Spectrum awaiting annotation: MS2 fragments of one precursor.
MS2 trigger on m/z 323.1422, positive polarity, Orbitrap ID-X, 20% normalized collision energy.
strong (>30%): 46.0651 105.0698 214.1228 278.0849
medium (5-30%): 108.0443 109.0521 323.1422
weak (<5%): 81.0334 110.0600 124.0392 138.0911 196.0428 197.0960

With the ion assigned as [M+H]+, the free molecule has mass 323.1422 - 1.0073 = 322.1349.
formula_candidates=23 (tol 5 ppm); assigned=C16H22N2O3S; error=-0.6 ppm; rdbe=7
Annotated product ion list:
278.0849 C14H16NO3S+, loss of dimethylamine or ethylamine (C2H7N)
110.0600 C6H8NO+, loss of C10H15NO2S
109.0521 C6H7NO+, loss of C10H16NO2S
108.0443 C6H6NO+, loss of C10H17NO2S
105.0698 C8H9+, loss of C8H14N2O3S
46.0651 C2H8N+, loss of C14H15NO3S
Annotation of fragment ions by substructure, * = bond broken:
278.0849 *C(CNS(=O)(=O)CCc1ccccc1)c1ccco1
105.0698 *CCc1ccccc1
Correct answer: CN(C)C(CNS(=O)(=O)CCc1ccccc1)c1ccco1 with formula C16H22N2O3S
